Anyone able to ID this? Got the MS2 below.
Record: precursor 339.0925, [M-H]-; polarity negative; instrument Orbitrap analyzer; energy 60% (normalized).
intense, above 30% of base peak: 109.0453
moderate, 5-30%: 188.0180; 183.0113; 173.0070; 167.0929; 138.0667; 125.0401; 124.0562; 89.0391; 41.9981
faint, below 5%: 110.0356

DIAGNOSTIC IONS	41.9981 = cyanate
FORMULA	C14H17FN4O3S
RDBE	8
GROUPS	sulfonamide, benzene ring, piperidine, aryl fluoride
NAME	5-[1-(3-fluoro-5-methylbenzenesulfonyl)piperidin-3-yl]-2,3-dihydro-1H-1,2,4-triazol-3-one
SMILES	Cc1cc(F)cc(S(=O)(=O)N2CCCC(c3n[nH]c(=O)[nH]3)C2)c1
